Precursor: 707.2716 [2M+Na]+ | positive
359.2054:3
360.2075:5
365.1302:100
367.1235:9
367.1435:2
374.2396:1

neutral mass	342.1402
formula	C19H22N2O2S
instrument	Bruker timsTOF Pro 2
collision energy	40 eV
ccs	263.4
